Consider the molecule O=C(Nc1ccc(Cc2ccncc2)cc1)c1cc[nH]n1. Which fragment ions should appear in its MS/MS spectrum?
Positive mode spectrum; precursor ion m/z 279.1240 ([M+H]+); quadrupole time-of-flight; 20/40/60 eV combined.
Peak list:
mz = 185.1078; I = 100; assignment = C12H13N2+
mz = 279.1245; I = 98; assignment = C16H15N4O+
mz = 95.0241; I = 82; assignment = C4H3N2O+
mz = 169.0883; I = 29; assignment = C12H11N+
mz = 211.0873; I = 23; assignment = C13H11N2O+
mz = 184.1001; I = 19; assignment = C12H12N2+
mz = 168.0809; I = 16; assignment = C12H10N+
mz = 167.0737; I = 14; assignment = C12H9N+
mz = 93.0575; I = 14; assignment = C6H7N+
mz = 183.0924; I = 9; assignment = C12H11N2+
mz = 106.0649; I = 7; assignment = C7H8N+
mz = 92.0493; I = 6; assignment = C6H6N+
mz = 118.0657; I = 5; assignment = C8H8N+
mz = 156.0815; I = 5
mz = 166.0652; I = 4; assignment = C12H8N+
mz = 80.0490; I = 3; assignment = C5H6N+
Ion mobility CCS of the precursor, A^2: 176.8
